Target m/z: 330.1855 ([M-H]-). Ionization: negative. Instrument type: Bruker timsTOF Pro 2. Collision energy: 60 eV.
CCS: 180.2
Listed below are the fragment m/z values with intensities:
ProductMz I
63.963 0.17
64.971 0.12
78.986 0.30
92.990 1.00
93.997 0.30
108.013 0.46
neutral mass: 331.1930
precursor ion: C15H28N3O3S-
formula: C15H29N3O3S
groups: sulfonamide; urea
smiles: CNS(=O)(=O)CCNC(=O)N1CCCC2(CCCCC2)CC1
